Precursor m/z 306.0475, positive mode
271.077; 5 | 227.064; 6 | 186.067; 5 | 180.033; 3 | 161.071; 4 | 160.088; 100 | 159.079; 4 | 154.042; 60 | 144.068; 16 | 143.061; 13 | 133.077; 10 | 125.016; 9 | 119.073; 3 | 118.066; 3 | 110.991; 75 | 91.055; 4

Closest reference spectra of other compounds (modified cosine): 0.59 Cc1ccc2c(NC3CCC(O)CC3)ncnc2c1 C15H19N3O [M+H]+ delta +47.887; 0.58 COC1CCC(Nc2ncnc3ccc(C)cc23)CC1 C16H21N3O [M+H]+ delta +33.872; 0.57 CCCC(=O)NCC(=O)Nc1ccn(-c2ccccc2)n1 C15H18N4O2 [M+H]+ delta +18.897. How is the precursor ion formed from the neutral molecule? [M+H]+. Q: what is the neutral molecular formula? C14H12ClN3OS. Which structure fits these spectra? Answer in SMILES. Cc1c(Cl)cccc1NCc1noc(-c2cccs2)n1. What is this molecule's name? 3-chloro-2-methyl-N-{[5-(thiophen-2-yl)-1,2,4-oxadiazol-3-yl]methyl}aniline. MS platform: Bruker timsTOF Pro 2. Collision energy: 40 eV.
